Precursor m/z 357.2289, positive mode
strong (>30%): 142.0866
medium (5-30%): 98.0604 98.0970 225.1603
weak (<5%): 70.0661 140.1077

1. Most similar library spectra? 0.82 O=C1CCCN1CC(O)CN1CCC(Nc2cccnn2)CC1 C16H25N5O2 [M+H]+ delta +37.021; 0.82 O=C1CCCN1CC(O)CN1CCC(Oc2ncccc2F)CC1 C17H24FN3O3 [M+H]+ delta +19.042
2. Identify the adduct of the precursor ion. [M+H]+
3. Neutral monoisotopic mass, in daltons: 356.2212
4. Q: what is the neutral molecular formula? C20H28N4O2
5. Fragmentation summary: 142.0866 C7H12NO2+, 98.0970 C6H12N+, 98.0604 C5H8NO+
6. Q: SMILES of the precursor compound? Cc1nc2ccccc2n1C1CCN(CC(O)CN2CCCC2=O)CC1
7. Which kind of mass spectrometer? Bruker timsTOF Pro 2
8. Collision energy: 40 eV
9. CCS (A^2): 186.6
